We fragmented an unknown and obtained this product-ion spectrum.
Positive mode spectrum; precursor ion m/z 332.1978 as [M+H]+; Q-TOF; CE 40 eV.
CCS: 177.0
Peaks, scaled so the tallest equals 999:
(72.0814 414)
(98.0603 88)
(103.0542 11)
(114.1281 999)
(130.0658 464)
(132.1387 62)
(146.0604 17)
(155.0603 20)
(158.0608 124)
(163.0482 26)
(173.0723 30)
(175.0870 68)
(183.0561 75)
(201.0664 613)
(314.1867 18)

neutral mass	331.1896
fragments	201.0664 C11H9N2O2+; 130.0658 C9H8N+; 114.1281 C7H16N+
formula	C18H25N3O3
smiles	CC(C)N(CC(C)(C)O)C(=O)NCc1cc(=O)[nH]c2ccccc12
